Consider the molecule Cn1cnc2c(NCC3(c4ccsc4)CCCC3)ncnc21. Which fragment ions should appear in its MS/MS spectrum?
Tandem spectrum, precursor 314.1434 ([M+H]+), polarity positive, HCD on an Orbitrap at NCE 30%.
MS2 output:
162.077	100
150.077	64
97.010	41
314.145	37
165.073	9
